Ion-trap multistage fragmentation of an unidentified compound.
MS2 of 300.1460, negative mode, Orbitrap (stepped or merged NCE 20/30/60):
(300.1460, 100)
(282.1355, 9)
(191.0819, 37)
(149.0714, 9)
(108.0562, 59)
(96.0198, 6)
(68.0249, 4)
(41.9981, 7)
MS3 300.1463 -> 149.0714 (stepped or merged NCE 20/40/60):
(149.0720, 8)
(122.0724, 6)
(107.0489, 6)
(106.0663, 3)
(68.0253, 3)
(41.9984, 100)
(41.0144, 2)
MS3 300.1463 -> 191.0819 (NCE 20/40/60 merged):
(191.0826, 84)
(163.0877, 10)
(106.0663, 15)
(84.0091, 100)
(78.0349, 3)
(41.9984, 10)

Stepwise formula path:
C15H18N5O2- -(C7H9N3O)-> C8H9N2O-
C15H18N5O2- -(C5H7N3)-> C10H11N2O2-
ADDUCT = [M-H]-
FORMULA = C15H19N5O2
SMILES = CCc1cnccc1C(=O)NCC1CCC(c2ncn[nH]2)O1
